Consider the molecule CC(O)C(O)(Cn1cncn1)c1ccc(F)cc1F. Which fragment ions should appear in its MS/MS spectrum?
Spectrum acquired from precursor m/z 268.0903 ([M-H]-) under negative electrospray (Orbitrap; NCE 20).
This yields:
(68.0252, 0.950),(71.0136, 0.066),(82.0409, 0.099),(154.0624, 1.000)
